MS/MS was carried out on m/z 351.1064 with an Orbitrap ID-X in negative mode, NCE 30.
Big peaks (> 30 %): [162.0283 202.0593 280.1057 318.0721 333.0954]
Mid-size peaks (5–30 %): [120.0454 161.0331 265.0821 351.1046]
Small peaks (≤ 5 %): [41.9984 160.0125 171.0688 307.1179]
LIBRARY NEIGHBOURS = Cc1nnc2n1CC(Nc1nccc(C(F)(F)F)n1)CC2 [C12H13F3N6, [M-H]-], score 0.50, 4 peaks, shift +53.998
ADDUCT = [M-H]-
FORMULA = C16H15F3N4O2
FRAGMENTS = 333.0954 C16H12F3N4O-; 318.0721 C15H9F3N4O-; 280.1057 C14H13F3N3-; 202.0593 C8H7F3N3-; 162.0283 C5H3F3N3-
DIAGNOSTIC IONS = 41.9984 = cyanate
RDBE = 10
GROUPS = amide; benzene ring; trifluoromethyl
SMILES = CC1(C)c2cccc(C(=O)NO)c2CN1c1cnc(C(F)(F)F)cn1
